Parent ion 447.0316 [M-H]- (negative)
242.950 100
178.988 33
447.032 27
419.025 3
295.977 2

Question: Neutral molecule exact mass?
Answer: 448.0384
Question: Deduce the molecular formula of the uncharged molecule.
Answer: C17H13ClF4N4O2S
Question: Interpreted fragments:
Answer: 242.950 C7H3ClF3O2S-; 178.988 C7H3ClF3-
Question: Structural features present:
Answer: sulfonamide; benzene ring; trifluoromethyl; aryl fluoride; aryl chloride
Question: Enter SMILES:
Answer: Cc1c(NS(=O)(=O)c2ccc(Cl)cc2C(F)(F)F)nnn1Cc1ccccc1F
Question: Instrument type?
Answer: Bruker timsTOF Pro 2
Question: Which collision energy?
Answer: 20 eV
Question: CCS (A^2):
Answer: 192.5
